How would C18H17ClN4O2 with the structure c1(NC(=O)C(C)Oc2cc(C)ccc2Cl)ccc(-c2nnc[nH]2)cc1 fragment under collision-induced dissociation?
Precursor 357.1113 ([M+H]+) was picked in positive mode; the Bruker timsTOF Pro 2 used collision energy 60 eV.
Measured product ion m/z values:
Peak,m/z,RelativeIntensity
1,106.0533,6.2
2,117.0574,2.6
3,118.0600,4.3
4,133.0640,74.8
5,145.0636,4.3
6,145.0762,3.0
7,159.0669,6.2
8,160.0751,100.0
9,162.0666,2.9
10,172.0877,16.1
11,173.0715,2.8
12,187.0624,5.5
13,187.0986,22.9
14,200.0698,18.7
15,215.0935,58.6
CCS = 195.2
